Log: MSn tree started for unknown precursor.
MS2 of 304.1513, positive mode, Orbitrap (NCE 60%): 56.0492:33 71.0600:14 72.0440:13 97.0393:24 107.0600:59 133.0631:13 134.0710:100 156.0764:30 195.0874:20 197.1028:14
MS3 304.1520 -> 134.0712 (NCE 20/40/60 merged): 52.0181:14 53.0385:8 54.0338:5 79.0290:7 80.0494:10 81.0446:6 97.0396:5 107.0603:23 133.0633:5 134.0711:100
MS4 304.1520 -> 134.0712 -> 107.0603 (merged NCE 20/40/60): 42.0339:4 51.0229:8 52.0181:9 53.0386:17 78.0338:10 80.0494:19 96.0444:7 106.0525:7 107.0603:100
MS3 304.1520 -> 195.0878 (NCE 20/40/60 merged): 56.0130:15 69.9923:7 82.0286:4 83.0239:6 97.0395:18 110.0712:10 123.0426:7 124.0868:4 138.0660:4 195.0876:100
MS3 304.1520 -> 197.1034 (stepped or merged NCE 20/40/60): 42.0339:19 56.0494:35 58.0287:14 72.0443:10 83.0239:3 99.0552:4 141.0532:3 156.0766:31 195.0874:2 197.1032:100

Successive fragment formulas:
C13H18N7O2+ -(C6H10N4O2)-> C7H8N3+ -(CHN)-> C6H7N2+
C13H18N7O2+ -(C5H7N3)-> C8H11N4O2+
C13H18N7O2+ -(C5H5N3)-> C8H13N4O2+
- Precursor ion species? [M+H]+
- MolecularFormula: C13H17N7O2
- Annotated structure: COc1nc(OC)nc(N(C)C2CN(c3cnccn3)C2)n1
- Proposed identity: 4,6-dimethoxy-N-methyl-N-[1-(pyrazin-2-yl)azetidin-3-yl]-1,3,5-triazin-2-amine
